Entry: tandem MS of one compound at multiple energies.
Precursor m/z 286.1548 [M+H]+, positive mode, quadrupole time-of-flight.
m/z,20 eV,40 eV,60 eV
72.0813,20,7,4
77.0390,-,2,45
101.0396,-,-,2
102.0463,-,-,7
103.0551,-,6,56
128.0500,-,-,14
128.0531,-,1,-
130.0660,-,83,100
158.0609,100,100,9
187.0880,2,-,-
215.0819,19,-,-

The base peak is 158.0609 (C10H8NO+) when the collision energy is low and 130.0660 (C9H8N+) when it is high.
Give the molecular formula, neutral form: C16H19N3O2. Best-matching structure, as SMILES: Cn1ccc2c(C(=O)NCC(=O)N3CCCC3)cccc21.
